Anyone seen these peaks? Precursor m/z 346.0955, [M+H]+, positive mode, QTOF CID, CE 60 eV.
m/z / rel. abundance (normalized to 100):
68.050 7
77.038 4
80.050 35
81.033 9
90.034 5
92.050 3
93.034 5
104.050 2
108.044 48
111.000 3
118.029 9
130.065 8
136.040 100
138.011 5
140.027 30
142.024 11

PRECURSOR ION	C17H17ClN3O3+
FRAGMENTS	140.027 C7H7ClN+; 136.040 C7H6NO2+; 130.065 C9H8N+; 118.029 C7H4NO+; 108.044 C6H6NO+; 90.034 C6H4N+; 80.050 C5H6N+; 68.050 C4H6N+
DIAGNOSTIC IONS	77.038 = phenyl
FORMULA	C17H16ClN3O3
RDBE	11
SMILES	Cc1cc(=O)[nH]cc1C(=O)NC1CCN(c2ccccc2Cl)C1=O
